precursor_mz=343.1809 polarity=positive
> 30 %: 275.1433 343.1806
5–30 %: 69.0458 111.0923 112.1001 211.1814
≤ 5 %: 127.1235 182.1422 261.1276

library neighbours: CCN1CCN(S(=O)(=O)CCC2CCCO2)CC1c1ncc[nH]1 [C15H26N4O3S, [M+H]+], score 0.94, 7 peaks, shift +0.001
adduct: [M+H]+
formula: C15H26N4O3S
precursor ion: C15H27N4O3S+
groups: tertiary amine, sulfonamide, piperazine, imidazole
smiles: O=S(=O)(CC1CCCCO1)N1CCN(CC)C(c2ncc[nH]2)C1
instrument: Bruker timsTOF Pro 2
collision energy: 20 eV
ccs: 176.2
